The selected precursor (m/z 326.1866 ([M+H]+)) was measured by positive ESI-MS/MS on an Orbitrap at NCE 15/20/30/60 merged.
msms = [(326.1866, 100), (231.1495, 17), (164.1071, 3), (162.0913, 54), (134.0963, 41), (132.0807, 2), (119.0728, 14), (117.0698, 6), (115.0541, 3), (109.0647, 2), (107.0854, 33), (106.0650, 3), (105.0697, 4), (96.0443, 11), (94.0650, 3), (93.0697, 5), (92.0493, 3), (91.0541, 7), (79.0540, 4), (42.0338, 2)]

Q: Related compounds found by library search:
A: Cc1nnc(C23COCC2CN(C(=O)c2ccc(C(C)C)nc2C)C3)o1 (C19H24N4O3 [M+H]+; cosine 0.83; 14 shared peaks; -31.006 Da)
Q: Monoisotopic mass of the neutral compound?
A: 325.1790
Q: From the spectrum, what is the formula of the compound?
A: C19H23N3O2
Q: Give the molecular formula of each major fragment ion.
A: 231.1495 C14H19N2O+; 162.0913 C10H12NO+; 134.0963 C9H12N+; 119.0728 C8H9N+; 117.0698 C9H9+; 115.0541 C9H7+; 105.0697 C8H9+; 96.0443 C5H6NO+
Q: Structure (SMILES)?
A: Cc1nc(C(C)C)ccc1C(=O)N1CCC(Oc2ccccn2)C1
